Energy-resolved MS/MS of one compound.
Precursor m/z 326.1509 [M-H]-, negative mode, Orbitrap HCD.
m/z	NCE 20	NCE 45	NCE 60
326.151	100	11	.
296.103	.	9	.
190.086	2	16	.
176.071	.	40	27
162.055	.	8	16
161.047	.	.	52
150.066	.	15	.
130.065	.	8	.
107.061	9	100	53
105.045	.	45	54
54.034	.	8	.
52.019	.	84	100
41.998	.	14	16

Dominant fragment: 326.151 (C18H20N3O3-) at low energy, 52.019 (C3H2N-) at high energy.
Predicted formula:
C18H21N3O3
Enter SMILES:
COc1cc2c(cc1OC)C(NC(=O)c1n[nH]c3c1CCC3)CC2
